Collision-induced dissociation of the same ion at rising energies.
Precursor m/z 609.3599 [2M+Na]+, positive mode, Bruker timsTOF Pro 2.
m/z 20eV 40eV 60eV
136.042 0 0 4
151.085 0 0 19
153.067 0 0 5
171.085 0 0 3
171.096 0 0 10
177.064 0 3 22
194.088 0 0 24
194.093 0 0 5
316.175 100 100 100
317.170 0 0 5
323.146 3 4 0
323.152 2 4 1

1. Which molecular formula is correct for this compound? C14H23N5O2
2. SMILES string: CCn1cc(C(C)NC(=O)NC2CCCN(C)C2=O)cn1
